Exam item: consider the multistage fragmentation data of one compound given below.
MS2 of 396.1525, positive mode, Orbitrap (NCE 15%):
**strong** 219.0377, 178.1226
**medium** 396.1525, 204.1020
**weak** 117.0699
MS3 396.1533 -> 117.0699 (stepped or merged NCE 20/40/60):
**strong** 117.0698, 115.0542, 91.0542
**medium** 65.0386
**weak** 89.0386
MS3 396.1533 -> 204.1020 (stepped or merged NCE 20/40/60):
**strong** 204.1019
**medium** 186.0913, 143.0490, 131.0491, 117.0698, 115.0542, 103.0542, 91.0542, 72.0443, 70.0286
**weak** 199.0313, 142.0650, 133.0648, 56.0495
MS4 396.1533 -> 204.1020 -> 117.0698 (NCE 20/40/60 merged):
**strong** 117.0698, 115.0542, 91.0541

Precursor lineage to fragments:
C19H21F3N3O3+ -(C10H12F3N3O3)-> C9H9+
C19H21F3N3O3+ -(C7H7F3N2O)-> C12H14NO2+ -(C3H5NO2)-> C9H9+
Precursor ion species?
[M+H]+
State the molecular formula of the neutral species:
C19H20F3N3O3
Can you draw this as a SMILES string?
O=C(Nc1cccn(CC(F)(F)F)c1=O)N1CCOC(Cc2ccccc2)C1
